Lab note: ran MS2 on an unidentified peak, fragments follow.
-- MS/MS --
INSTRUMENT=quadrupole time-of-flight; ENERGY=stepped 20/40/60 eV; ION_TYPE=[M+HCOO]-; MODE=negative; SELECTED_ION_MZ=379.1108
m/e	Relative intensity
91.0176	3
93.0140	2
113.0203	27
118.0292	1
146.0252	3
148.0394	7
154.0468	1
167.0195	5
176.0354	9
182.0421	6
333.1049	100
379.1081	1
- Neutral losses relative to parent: CH2O2 (formic acid from the adduct) to 333.1049
- Best-fit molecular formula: C17H16F2N2O3
- Name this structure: 3-[(1,3-dioxaindan-5-yl)methyl]-1-[1-(3,4-difluorophenyl)ethyl]urea
- SMILES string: CC(NC(=O)NCc1ccc2c(c1)OCO2)c1ccc(F)c(F)c1
